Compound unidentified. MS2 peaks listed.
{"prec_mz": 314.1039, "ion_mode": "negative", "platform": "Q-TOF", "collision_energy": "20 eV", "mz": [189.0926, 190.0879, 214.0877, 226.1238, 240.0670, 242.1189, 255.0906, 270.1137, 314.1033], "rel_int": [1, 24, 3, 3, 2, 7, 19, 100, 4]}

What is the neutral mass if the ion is [M-H]-? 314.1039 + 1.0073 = 315.1112 Da.
46 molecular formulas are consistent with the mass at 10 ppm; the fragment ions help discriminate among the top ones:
C9H19ClFN5O4 +0.7 ppm, 100%
C8H19FN5O5P +1.2 ppm, 100%
C17H17NO5 +1.6 ppm, 100%
C11H18N5O4P +4.9 ppm, 100%
Parsimony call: C17H17NO5 (+1.6 ppm, RDBE 10) beats C11H18N5O4P, which covers the fragments equally but needs more heteroatom kinds.
Fragment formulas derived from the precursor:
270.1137 C16H16NO3-, loss of carbon dioxide (CO2)
255.0906 C15H13NO3-, loss of C2H3O2
242.1189 C15H16NO2-, loss of C2O3
226.1238 C15H16NO-, loss of C2O4
190.0879 C11H12NO2-, loss of C6H4O3
Pretty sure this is 5-{[(2,2-dimethyl-2,3-dihydro-1-benzofuran-6-yl)formamido]methyl}furan-2-carboxylic acid, C17H17NO5, SMILES c1(C(=O)NCc2ccc(C(=O)O)o2)ccc2c(c1)OC(C)(C)C2.
